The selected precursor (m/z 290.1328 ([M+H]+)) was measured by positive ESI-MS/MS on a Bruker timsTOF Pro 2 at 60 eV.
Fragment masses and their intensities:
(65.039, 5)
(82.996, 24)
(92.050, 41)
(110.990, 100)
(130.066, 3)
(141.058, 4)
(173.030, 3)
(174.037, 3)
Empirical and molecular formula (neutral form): C15H19N3OS. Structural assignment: N(CCN(C)C)(Cc1ccccn1)C(=O)c1ccsc1.
